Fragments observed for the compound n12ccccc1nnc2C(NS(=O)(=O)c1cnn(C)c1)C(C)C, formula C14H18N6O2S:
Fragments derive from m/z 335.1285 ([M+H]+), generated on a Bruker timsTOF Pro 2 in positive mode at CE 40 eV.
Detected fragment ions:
MINOR [up to 5%]: [97.040; 147.003; 147.067 [C7H7N4+]; 159.080; 216.081 [C8H14N3O2S+]]
INTERMEDIATE [5 to 30%]: [78.034; 93.045; 109.076]
DOMINANT [over 30%]: [120.056 [C6H6N3+]; 145.007 [C4H5N2O2S+]; 174.103 [C10H12N3+]]
CCS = 175.2
